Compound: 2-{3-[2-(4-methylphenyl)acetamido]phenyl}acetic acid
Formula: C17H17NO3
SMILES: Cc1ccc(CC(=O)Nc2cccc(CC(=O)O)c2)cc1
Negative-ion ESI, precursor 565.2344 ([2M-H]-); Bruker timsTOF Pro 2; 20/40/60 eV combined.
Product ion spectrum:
106.067 18
131.050 26
238.124 100
282.118 6
